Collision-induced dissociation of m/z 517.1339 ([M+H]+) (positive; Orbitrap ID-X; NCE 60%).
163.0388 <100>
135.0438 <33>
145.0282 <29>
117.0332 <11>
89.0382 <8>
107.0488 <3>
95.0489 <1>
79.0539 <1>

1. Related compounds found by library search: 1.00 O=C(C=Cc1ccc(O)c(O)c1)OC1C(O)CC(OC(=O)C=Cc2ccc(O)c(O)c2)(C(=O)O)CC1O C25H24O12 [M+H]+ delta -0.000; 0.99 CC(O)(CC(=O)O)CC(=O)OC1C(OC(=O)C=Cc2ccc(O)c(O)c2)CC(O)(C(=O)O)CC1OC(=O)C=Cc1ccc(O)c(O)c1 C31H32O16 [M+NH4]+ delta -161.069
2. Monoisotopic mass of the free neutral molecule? 516.1268
3. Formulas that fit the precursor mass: C25H24O12 (-0.3 ppm), C14H35Cl2N6O4PS2 (-1.9 ppm), C15H24F3N8O5PS (-2.7 ppm), C17H22FN8O8P (-3.1 ppm); 289 CHNOPSFCl formulas within 5 ppm
4. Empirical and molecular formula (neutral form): C25H24O12
5. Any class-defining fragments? 163.0388 = caffeoyl acylium
6. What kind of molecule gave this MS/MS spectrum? Alcohols and polyols
7. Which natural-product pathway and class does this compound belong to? Shikimates and Phenylpropanoids / Phenylpropanoids (C6-C3) / Cinnamic acids and derivatives
8. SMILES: O=C(C=Cc1ccc(O)c(O)c1)OC1CC(O)(C(=O)O)CC(OC(=O)C=Cc2ccc(O)c(O)c2)C1O
9. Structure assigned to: Dicaffeoylquinic acid
